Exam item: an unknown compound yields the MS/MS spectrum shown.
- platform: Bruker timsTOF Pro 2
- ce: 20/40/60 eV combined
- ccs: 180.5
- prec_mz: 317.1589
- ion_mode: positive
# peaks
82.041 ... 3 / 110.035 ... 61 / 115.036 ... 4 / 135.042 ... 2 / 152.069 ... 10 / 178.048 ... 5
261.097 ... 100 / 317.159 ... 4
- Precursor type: [M+H]+
- Identify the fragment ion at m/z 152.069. C6H9F3N+
- What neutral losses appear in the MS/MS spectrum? C4H8 (butene) to 261.097
- Elemental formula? C14H19F3N4O
- Functional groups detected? urea; pyrazole; trifluoromethyl
- What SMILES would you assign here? CC(C)(C)n1cc(NC(=O)N2CC=C(C(F)(F)F)CC2)cn1
